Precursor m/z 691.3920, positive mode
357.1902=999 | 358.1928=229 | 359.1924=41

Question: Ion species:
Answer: [2M+Na]+
Question: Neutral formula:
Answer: C17H26N4O3
Question: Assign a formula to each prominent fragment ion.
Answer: 357.1902 C17H26N4NaO3+
Question: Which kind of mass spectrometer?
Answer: Bruker timsTOF Pro 2
Question: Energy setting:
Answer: 20 eV
Question: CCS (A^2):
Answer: 270.3
